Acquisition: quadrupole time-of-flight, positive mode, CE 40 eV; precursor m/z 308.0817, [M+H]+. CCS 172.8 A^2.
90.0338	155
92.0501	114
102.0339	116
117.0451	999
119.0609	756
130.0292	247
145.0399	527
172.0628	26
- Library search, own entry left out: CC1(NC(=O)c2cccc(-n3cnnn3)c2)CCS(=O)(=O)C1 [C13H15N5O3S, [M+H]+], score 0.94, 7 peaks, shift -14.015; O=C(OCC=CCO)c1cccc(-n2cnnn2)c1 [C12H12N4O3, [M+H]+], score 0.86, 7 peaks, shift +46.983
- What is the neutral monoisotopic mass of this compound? 307.0739
- Predicted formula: C12H13N5O3S
- Propose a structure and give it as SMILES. O=C(NC1CCS(=O)(=O)C1)c1cccc(-n2cnnn2)c1
- Known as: N-(1,1-dioxo-1lambda6-thiolan-3-yl)-3-(1H-1,2,3,4-tetrazol-1-yl)benzamide
